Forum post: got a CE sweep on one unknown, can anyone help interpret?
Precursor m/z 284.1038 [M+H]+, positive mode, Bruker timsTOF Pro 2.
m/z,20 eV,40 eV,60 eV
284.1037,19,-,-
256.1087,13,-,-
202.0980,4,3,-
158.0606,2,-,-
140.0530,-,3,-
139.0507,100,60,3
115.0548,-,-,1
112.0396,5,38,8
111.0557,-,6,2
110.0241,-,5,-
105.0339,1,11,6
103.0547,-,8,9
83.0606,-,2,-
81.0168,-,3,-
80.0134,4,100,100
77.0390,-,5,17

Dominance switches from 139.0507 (C6H7N2O2+) to 80.0134 (C4H2NO+) across the collision energy range.
Exercise: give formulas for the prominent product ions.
256.1087 C14H14N3O2+; 139.0507 C6H7N2O2+; 80.0134 C4H2NO+; 77.0390 C6H5+
MolecularFormula:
C15H13N3O3
SMILES:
COc1ccc(=O)n(Cc2cc(-c3ccccc3)on2)n1
